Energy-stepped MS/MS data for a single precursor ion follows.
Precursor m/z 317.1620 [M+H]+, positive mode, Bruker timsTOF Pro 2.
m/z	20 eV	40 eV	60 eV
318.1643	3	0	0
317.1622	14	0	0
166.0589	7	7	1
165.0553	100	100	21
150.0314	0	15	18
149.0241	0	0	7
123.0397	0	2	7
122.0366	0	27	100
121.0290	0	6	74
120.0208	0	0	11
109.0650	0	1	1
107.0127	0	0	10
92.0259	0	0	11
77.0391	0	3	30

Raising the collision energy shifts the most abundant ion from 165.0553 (C9H9O3+) to 122.0366 (C5H4N3O+).
fragments: 165.0553 C9H9O3+; 122.0366 C5H4N3O+; 121.0290 C7H5O2+; 120.0208 C5H2N3O+; 92.0259 C4H2N3+; 77.0391 C6H5+
formula: C16H20N4O3
smiles: COc1cccc(C(=O)N2CCCCC2c2nc[nH]n2)c1OC
name: 1-(2,3-dimethoxybenzoyl)-2-(1H-1,2,4-triazol-3-yl)piperidine
